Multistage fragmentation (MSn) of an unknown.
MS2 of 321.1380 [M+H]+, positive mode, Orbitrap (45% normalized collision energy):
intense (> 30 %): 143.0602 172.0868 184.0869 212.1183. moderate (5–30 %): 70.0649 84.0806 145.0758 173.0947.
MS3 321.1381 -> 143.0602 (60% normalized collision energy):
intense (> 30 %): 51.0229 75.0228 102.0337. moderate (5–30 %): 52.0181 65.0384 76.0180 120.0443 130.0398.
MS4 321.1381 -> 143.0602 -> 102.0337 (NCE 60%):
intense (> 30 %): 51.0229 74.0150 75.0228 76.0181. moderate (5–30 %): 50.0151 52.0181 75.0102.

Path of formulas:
C15H21N4O2S+ -(C6H14N2O2S)-> C9H7N2+ -(C2H3N)-> C7H4N+
Question: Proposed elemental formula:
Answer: C15H20N4O2S
Question: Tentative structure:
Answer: Cc1nc2ccccc2nc1N1CCC(N(C)S(C)(=O)=O)C1
